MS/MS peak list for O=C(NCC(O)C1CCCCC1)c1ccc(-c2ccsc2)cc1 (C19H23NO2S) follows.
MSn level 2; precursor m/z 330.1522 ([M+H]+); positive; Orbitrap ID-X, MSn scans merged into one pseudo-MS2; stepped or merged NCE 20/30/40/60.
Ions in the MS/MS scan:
63.023 / 6
89.038 / 7
115.054 / 100
126.128 / 8
159.026 / 18
187.021 / 84
312.142 / 16
330.149 / 19
